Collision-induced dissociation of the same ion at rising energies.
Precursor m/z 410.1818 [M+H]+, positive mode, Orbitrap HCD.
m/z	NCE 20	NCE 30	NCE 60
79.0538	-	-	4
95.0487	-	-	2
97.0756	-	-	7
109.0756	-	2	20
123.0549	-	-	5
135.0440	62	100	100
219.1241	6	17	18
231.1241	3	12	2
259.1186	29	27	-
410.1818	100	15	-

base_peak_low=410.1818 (C21H24N5O4+); base_peak_high=135.0440 (C8H7O2+)
Question: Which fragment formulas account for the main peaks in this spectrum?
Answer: 259.1186 C13H15N4O2+, 231.1241 C12H15N4O+, 219.1241 C11H15N4O+, 135.0440 C8H7O2+, 109.0756 C6H9N2+
Question: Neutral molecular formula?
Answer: C21H23N5O4
Question: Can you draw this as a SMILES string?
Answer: Cc1cc(C)n(-c2nc(C)c(C)c(=O)n2CC(=O)NCc2ccc3c(c2)OCO3)n1
